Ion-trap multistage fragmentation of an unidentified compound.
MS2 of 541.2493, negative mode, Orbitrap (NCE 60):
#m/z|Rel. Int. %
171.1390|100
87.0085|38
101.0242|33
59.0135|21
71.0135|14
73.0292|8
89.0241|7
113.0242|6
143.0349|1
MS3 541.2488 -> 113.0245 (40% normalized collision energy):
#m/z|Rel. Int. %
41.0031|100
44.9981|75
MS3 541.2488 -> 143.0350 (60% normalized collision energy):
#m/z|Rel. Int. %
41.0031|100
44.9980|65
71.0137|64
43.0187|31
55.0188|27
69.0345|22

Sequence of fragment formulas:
C23H41O14- -(C18H36O11)-> C5H5O3-
C23H41O14- -(C17H34O10)-> C6H7O4-
Which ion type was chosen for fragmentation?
[M+HCOO]-
Neutral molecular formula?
C22H40O12
Give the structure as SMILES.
CC(C)CCCCCCC(=O)OCC1OC(OC2OC(CO)C(O)C(O)C2O)C(O)C(O)C1O
